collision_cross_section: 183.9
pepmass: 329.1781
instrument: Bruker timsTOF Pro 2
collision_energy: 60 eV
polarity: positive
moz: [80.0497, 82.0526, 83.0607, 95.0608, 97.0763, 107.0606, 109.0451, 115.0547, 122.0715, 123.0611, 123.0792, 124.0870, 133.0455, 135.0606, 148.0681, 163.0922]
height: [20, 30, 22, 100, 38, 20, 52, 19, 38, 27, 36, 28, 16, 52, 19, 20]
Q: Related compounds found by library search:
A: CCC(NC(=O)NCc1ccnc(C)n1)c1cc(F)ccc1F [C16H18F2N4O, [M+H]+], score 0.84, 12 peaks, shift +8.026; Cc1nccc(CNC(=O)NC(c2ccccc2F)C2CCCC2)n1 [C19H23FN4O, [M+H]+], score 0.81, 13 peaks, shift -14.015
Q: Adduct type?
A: [M+H]+
Q: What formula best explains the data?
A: C18H21FN4O
Q: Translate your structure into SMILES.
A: Cc1nccc(CNC(=O)NC2c3cccc(F)c3CCC2C)n1
